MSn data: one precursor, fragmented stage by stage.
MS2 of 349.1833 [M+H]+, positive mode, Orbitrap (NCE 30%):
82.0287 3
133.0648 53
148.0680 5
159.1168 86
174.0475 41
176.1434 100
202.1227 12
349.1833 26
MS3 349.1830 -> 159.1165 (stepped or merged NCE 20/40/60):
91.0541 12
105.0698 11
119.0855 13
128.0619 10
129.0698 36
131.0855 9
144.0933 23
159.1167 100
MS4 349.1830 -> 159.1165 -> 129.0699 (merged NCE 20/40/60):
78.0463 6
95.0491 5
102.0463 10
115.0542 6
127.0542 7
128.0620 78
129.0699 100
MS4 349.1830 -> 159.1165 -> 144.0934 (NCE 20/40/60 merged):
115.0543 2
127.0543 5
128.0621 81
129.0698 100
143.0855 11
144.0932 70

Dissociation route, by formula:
C18H23F2N4O+ -(C6H8F2N4O)-> C12H15+ -(C2H6)-> C10H9+
C18H23F2N4O+ -(C6H8F2N4O)-> C12H15+ -(CH3)-> C11H12+
{"formula": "C18H22F2N4O", "smiles": "Cc1cc(C)cc(C2CCN(C(=O)Nc3cnn(CC(F)F)c3)C2)c1"}
